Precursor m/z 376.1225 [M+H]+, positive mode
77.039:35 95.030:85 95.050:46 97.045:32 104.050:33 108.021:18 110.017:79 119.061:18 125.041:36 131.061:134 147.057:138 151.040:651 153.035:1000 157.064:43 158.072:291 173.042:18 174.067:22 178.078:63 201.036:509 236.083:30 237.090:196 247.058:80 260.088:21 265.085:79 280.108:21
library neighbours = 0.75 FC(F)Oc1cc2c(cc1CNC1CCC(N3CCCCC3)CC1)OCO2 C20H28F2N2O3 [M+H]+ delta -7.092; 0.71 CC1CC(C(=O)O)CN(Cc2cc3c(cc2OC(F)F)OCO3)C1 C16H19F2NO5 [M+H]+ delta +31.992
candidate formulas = C19H19ClFN3O2 (+0.6 ppm), C17H15F2N5O3 (+2.5 ppm), C11H25N3O7S2 (+4.9 ppm), C20H22FNOS2 (+6.8 ppm), C15H23FN3O3PS (-7.9 ppm); 104 CHNOPSFCl formulas within 10 ppm
formula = C17H15F2N5O3
smiles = COc1ccc(C(=O)Nc2cc(-n3cnnn3)ccc2C)c(OC(F)F)c1
instrument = Bruker timsTOF Pro 2
collision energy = 40 eV
ccs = 192.3
